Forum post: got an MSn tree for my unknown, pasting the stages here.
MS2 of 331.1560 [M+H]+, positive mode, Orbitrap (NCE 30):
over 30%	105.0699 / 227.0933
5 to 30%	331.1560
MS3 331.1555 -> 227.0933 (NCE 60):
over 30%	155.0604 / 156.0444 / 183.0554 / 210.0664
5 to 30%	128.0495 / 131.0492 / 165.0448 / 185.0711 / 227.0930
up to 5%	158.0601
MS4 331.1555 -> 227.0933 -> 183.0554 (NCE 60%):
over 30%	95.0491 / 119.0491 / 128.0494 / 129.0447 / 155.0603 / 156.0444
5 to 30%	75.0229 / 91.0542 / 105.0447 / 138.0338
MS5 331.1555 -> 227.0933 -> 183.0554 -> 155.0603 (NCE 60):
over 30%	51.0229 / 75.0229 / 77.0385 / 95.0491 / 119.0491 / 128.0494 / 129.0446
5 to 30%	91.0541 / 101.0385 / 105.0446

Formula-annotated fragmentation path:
C20H19N4O+ -(C8H8)-> C12H11N4O+ -(CH4N2)-> C11H7N2O+ -(CO)-> C10H7N2+
Formula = C20H18N4O
Class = Pyrroles / Substituted pyrroles
Smiles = CC(Nc1ncnc2[nH]c(-c3ccc(O)cc3)cc12)c1ccccc1
